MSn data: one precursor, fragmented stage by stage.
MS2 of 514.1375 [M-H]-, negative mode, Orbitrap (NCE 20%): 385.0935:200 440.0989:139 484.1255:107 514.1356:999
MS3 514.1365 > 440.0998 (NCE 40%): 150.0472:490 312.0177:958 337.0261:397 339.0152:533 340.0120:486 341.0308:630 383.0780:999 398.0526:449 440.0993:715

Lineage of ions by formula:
C21H23F3N5O5S- -(FH7O3)-> C21H16F2N5O2S-
Formula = C21H24F3N5O5S
Smiles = Cc1[nH]nc(C(F)(F)F)c1Cc1sc2c(c1C(=O)N1CC(C)(O)CO1)c(=O)n(C)c(=O)n2C(C)C
